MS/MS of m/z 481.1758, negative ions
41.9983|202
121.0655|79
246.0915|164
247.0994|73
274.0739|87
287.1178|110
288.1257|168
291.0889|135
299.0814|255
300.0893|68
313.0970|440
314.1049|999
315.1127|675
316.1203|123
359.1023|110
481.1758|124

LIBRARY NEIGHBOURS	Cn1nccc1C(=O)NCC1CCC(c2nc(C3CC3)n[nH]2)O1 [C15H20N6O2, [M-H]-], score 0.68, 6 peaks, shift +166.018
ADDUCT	[M-H]-
CANDIDATE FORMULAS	C17H26F4N8O2S (-1.0 ppm), C29H26N2O5 (-2.3 ppm), C20H35Cl2F3O5 (+3.6 ppm), C22H26N8O3S (-3.7 ppm), C17H29F2N6O6P (-4.9 ppm); 161 CHNOPSFCl formulas within 5 ppm
FORMULA	C29H26N2O5
SMILES	Cc1noc(-c2ccc(-c3ccc(C4(C(=O)O)CC4)cc3)cc2)c1NC(=O)OC(C)c1ccccc1
INSTRUMENT	Orbitrap ID-X, MSn scans merged into one pseudo-MS2
COLLISION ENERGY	NCE 20/30/40/60 merged
